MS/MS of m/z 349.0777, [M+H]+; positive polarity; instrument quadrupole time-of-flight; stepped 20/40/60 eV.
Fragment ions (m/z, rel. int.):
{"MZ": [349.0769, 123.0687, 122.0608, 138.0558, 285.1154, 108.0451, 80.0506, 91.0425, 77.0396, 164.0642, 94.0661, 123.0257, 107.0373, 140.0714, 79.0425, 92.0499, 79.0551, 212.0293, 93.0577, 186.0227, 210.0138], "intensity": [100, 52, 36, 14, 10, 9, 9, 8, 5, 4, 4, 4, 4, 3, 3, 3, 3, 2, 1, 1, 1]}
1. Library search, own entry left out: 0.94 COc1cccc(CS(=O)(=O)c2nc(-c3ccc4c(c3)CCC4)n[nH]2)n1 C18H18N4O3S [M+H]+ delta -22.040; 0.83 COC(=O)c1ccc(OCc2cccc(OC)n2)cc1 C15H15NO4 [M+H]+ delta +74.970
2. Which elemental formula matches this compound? C15H13FN4O3S
3. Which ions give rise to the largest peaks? 92.0499 C6H6N+
4. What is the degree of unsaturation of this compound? 11
5. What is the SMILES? COc1cccc(CS(=O)(=O)c2nnc(-c3ccccc3F)[nH]2)n1
6. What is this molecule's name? 2-({[5-(2-fluorophenyl)-4H-1,2,4-triazol-3-yl]sulfonyl}methyl)-6-methoxypyridine
